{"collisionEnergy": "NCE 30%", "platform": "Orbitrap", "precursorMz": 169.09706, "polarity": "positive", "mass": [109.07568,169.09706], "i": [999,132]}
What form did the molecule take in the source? [M+H]+
Give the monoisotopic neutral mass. 168.0899
What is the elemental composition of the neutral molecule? C8H12N2O2
Compound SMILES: C(CC(=O)O)c1cnn(C)c1C
